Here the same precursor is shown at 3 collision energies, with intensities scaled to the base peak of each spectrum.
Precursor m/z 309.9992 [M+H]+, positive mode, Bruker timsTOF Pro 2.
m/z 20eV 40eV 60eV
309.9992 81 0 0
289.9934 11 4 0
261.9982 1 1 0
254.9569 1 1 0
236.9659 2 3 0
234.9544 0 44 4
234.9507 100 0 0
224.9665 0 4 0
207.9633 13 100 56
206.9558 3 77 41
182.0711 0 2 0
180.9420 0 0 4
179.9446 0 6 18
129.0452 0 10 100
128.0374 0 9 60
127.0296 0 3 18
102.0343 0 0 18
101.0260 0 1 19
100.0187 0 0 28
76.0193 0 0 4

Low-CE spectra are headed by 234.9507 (C9H4BrN2O+); high-CE spectra are headed by 129.0452 (C8H5N2+).
Main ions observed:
289.9934 C12H9BrN3O+; 234.9507 C9H4BrN2O+; 207.9633 C8H5BrN2+; 129.0452 C8H5N2+; 128.0374 C8H4N2+; 127.0296 C8H3N2+
Molecular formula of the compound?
C12H9BrFN3O
What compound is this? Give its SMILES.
c1cnc2cc(C(=O)NC3CC3F)cc(Br)c2n1
